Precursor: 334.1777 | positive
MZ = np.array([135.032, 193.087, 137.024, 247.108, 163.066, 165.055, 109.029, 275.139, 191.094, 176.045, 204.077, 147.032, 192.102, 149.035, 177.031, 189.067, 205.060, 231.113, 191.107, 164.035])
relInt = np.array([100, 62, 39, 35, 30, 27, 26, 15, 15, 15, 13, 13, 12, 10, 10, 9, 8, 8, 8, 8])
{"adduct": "[M+H]+", "formula": "C17H23N3O4", "precursor_ion": "C17H24N3O4+", "fragments": "205.060 C10H9N2O3+; 204.077 C10H10N3O2+; 189.067 C10H9N2O2+; 149.035 C7H5N2O2+", "rdbe": "8", "smiles": "CCOc1ccc(-c2nonc2NC(=O)CC(C)C)cc1OCC", "instrument": "Bruker timsTOF Pro 2", "collision_energy": "40 eV", "ccs": "184.4"}
